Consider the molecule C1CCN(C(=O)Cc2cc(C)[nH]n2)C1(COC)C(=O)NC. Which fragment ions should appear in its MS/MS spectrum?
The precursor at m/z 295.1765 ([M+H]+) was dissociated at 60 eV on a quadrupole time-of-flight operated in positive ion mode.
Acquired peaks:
**LOW ABUNDANCE** 84.082 [C5H10N+] / 123.056 [C6H7N2O+] / 110.061 [C6H8NO+]
**LESS ABUNDANT** 85.066 [C5H9O+] / 86.061 [C4H8NO+] / 80.051 [C5H6N+] / 67.043 [C4H5N+]
**ABUNDANT** 95.061 [C5H7N2+] / 114.092 [C6H12NO+] / 82.066 [C5H8N+]
Collision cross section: 168.1
